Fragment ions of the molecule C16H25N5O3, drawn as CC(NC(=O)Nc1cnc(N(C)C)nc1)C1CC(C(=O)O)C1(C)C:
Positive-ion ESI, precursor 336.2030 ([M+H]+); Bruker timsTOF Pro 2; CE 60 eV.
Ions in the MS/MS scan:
pk 96.055 15 (C4H6N3+)
pk 121.028 11
pk 122.035 88 (C5H4N3O+)
pk 124.075 16 (C7H10NO+)
pk 149.046 20 (C6H5N4O+)
pk 150.055 75
pk 163.062 40 (C7H7N4O+)
pk 165.078 100 (C7H9N4O+)
